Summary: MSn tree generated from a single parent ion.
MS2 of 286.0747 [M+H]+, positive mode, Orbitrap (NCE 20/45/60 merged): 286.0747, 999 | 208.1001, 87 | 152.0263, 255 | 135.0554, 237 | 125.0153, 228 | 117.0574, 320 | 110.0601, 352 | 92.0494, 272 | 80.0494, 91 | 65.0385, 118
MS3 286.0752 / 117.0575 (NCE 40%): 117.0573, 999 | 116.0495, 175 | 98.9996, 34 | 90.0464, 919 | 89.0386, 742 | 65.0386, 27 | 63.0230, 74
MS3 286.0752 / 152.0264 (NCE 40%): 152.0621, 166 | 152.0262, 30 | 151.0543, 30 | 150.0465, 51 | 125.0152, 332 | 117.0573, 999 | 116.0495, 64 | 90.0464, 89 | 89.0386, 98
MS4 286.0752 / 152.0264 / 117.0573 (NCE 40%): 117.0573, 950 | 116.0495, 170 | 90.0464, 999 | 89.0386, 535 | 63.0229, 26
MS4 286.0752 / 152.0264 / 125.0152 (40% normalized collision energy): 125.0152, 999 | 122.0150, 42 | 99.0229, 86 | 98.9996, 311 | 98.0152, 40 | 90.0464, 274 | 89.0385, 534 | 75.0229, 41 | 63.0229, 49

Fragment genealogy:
C15H13ClN3O+, minus C7H6ClN2O gives C8H7N+
C15H13ClN3O+, minus C7H6N2O gives C8H7ClN+, minus Cl gives C8H7N+
C15H13ClN3O+, minus C7H6N2O gives C8H7ClN+, minus CHN gives C7H6Cl+
Question: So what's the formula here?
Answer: C15H12ClN3O
Question: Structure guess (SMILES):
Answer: Nc1cccc(Nc2ncc(-c3ccc(Cl)cc3)o2)c1
Question: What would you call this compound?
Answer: SIRT7 inhibitor 97491
